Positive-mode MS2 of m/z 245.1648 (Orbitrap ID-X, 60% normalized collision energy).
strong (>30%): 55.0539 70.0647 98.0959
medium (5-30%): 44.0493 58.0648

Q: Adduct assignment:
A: [M+H]+
Q: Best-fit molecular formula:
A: C15H20N2O
Q: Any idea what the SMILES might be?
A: C=CCCN1CC2CC(C1)c1cccc(=O)n1C2
Q: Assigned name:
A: Rhombifoline
